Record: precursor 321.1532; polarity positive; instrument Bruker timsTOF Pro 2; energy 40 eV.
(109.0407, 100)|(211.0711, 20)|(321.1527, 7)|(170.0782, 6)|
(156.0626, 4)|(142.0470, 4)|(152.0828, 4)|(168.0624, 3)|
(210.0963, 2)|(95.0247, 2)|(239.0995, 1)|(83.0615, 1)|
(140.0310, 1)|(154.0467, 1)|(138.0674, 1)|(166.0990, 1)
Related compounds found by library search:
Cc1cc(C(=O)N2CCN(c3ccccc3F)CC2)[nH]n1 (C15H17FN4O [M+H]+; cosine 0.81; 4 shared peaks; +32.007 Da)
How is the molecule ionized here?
[M+H]+
Formulas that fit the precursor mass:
C16H18F2N4O (+3.3 ppm), C14H24O8 (-3.7 ppm), C10H20N6O6 (+4.7 ppm); 34 CHNOPSFCl formulas within 10 ppm
Suggest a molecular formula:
C16H18F2N4O
Formula, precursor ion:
C16H19F2N4O+
Top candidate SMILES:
Cn1nccc1C(=O)N1CCCN(c2ccc(F)c(F)c2)CC1
